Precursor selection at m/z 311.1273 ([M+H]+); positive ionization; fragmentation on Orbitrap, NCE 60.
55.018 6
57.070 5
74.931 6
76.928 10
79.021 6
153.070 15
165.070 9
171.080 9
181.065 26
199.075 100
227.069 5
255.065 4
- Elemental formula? C19H18O4
- Characteristic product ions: 57.070 = butyl cation
- Note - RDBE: 11
- SMILES: CCCCOc1ccc(-c2cc3ccc(O)cc3oc2=O)cc1
